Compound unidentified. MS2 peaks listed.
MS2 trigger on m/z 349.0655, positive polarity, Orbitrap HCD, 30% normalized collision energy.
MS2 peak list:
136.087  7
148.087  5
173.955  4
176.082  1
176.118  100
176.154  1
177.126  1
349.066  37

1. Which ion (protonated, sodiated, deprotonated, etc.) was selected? [M+H]+
2. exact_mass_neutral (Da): 348.0586
3. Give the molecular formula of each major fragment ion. 176.118 C10H14N3+; 173.955 C5H5BrNO+; 148.087 C8H10N3+; 136.087 C7H10N3+
4. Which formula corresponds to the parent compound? C15H17BrN4O
5. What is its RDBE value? 9
6. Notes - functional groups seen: pyridine, pyrrolidine, pyrimidine, aryl bromide
7. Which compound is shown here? 4-{3-[(3-bromopyridin-4-yl)oxy]pyrrolidin-1-yl}-5,6-dimethylpyrimidine
8. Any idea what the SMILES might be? Cc1ncnc(N2CCC(Oc3ccncc3Br)C2)c1C
